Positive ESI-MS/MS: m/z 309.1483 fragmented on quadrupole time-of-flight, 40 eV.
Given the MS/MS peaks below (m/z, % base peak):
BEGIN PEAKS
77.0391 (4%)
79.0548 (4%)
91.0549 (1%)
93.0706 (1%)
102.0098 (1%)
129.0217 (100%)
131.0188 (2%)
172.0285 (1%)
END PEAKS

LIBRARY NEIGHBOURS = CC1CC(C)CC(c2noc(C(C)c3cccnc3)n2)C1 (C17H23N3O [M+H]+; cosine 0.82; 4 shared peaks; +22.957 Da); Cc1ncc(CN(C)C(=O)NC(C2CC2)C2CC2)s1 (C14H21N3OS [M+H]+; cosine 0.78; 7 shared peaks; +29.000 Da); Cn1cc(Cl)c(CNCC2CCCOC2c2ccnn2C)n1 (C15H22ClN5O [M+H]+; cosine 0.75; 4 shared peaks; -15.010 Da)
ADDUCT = [M+H]+
CANDIDATE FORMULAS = C12H24N2O5S (+1.4 ppm), C15H21ClN4O (+2.1 ppm), C15H23F3OS (-3.7 ppm), C10H21FN6O2S (-6.7 ppm), C8H18ClFN10 (+7.1 ppm); 36 CHNOPSFCl formulas within 10 ppm
FORMULA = C15H21ClN4O
PRECURSOR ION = C15H22ClN4O+
FRAGMENTS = 129.0217 C5H6ClN2+; 79.0548 C6H7+; 77.0391 C6H5+
GROUPS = urea, pyrazole, aryl chloride
SMILES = Cn1cc(Cl)c(CNC(=O)N2CC(C3CC3)C2C2CC2)n1
